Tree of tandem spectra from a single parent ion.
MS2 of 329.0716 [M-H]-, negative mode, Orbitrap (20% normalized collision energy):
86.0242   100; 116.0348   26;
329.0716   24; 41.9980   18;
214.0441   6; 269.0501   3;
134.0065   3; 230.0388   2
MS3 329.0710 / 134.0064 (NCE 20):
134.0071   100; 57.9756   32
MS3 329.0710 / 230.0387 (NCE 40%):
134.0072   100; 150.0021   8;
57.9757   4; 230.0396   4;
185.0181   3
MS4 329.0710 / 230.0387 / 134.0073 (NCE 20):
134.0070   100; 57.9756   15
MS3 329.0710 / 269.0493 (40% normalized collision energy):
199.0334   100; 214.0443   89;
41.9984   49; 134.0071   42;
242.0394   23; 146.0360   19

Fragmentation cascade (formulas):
C15H13N4O3S-, minus C8H9N3O3 gives C7H4NS-
C15H13N4O3S-, minus C2H4O2 gives C13H9N4OS-
1. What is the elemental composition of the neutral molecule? C15H14N4O3S
2. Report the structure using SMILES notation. O=C(NC(CO)CO)c1nccnc1-c1nc2ccccc2s1
